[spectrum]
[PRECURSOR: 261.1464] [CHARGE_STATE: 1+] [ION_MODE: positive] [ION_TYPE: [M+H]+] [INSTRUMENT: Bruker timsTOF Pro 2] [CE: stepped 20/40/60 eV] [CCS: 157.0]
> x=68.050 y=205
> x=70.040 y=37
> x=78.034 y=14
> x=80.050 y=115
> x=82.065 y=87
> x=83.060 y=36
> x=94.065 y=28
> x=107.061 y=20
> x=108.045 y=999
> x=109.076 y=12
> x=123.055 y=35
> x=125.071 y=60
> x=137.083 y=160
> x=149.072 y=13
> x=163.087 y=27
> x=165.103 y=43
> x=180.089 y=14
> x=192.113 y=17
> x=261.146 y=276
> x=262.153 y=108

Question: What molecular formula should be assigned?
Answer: C12H16N6O
Question: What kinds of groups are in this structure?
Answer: amide, secondary amine, pyrrolidine
Question: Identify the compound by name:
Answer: 1-methyl-N-[(3R,4S)-4-(1H-1,2,3-triazol-1-yl)pyrrolidin-3-yl]-1H-pyrrole-2-carboxamide
Question: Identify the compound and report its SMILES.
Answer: Cn1cccc1C(=O)NC1CNCC1n1ccnn1
